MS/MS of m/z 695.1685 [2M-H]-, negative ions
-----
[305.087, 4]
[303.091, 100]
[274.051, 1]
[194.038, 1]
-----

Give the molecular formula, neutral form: C17H17ClN2O4. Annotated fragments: 303.091 C16H16ClN2O2-. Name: 2-(4-chlorophenyl)-2-[(1-methyl-6-oxo-1,6-dihydropyridin-3-yl)formamido]butanoic acid. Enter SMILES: CCC(NC(=O)c1ccc(=O)n(C)c1)(C(=O)O)c1ccc(Cl)cc1. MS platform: Bruker timsTOF Pro 2. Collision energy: 40 eV. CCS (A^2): 259.1.
